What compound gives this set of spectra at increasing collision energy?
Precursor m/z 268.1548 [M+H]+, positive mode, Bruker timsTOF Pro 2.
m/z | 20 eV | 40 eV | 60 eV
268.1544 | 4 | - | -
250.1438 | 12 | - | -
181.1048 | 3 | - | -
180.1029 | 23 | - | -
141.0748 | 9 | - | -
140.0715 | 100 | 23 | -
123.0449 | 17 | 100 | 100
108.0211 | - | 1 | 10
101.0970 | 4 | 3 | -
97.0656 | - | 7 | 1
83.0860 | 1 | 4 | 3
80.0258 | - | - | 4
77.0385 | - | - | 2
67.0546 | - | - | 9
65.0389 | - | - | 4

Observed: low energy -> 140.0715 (C7H10NO2+) base peak; high energy -> 123.0449 (C7H7O2+) base peak.
1. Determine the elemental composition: C14H21NO4
2. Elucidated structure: CCc1ccc(C(=O)NC(C)(C)C(C)(C)C(=O)O)o1
3. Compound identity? 3-[(5-ethylfuran-2-yl)formamido]-2,2,3-trimethylbutanoic acid
